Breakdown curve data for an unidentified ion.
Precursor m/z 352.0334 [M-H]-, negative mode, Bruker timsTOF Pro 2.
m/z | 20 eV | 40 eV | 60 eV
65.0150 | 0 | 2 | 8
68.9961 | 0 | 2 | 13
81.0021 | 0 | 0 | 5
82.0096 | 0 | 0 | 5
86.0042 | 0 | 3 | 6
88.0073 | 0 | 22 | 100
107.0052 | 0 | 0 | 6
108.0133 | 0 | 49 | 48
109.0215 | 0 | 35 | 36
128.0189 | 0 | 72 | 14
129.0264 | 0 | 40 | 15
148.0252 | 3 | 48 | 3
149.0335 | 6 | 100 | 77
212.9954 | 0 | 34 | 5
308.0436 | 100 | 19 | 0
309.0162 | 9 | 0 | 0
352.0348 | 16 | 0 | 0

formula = C10H10F3N5O4S
smiles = Cn1ncc(NS(=O)(=O)c2cnn(CC(F)(F)F)c2)c1C(=O)O
